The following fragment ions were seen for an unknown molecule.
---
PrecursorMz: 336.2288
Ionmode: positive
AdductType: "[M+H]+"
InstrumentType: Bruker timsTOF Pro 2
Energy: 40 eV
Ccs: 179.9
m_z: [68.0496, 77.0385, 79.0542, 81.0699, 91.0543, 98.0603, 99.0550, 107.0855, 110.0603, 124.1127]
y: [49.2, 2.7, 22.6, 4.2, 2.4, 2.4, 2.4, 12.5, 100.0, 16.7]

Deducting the [M+H]+ adduct from the precursor gives 336.2288 - 1.0073 = 335.2215 Da.
At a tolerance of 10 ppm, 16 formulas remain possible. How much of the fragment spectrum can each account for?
C11H29N9OS -0.2 ppm, 98%
C18H29N3O3 +1.9 ppm, 100%
C12H30N7O2P +5.0 ppm, 98%
C16H26FN7 -5.5 ppm, 100%
C14H25N9O +9.9 ppm, 100%
Coverage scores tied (C18H29N3O3, C16H26FN7); formula set to C18H29N3O3 (+1.9 ppm, RDBE 6).
Which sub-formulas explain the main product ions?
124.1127 C8H14N+, loss of C10H16N2O3
110.0603 C6H8NO+, loss of C12H22N2O2
107.0855 C8H11+, loss of C10H19N3O3
81.0699 C6H9+, loss of C12H21N3O3
79.0542 C6H7+, loss of C12H23N3O3
68.0496 C4H6N+, loss of C14H24N2O3
Fragments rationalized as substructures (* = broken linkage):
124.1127 *NC1CC(*)C12CCCC2
110.0603 *Cc1c(C)noc1C
107.0855 *C1CC(*)C12CCCC2
Final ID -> CCOC1CC(NC(=O)N(C)Cc2c(C)noc2C)C12CCCC2 | C18H29N3O3
